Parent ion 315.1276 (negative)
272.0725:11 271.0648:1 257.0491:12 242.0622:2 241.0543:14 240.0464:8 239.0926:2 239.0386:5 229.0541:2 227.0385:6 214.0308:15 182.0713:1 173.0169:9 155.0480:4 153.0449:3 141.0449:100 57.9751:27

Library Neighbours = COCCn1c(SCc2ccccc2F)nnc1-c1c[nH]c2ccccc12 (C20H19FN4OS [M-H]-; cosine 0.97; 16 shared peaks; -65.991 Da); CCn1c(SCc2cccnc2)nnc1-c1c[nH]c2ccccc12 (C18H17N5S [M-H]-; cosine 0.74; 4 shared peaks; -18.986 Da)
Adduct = [M-H]-
Candidate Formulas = C13H18F2N4O3 (+0.6 ppm), C15H24O5S (+1.4 ppm), C16H20N4OS (-2.9 ppm), C10H19F3N4O4 (-3.0 ppm), C16H17FN4O2 (+4.2 ppm); 23 CHNOPSFCl formulas within 5 ppm
Formula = C16H20N4OS
Smiles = COCCn1c(SC(C)C)nnc1-c1c[nH]c2ccccc12
Instrument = Orbitrap ID-X
Collision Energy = 60% (normalized)
